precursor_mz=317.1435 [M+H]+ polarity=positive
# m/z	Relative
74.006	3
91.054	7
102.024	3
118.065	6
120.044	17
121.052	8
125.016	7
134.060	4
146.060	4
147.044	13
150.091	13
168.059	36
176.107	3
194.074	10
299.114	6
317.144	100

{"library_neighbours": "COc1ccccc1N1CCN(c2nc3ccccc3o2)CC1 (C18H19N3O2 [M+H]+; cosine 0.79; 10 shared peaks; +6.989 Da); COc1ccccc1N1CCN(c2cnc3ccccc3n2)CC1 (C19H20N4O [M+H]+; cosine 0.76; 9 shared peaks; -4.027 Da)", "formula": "C16H20N4OS", "fragments": "194.074 C9H12N3S+; 168.059 C7H10N3S+; 150.091 C9H12NO+; 125.016 C5H5N2S+; 120.044 C7H6NO+", "smiles": "COc1ccccc1N1CCN(c2nnc(C3CC3)s2)CC1", "instrument": "Orbitrap ID-X", "collision_energy": "merged NCE 20/45/60"}
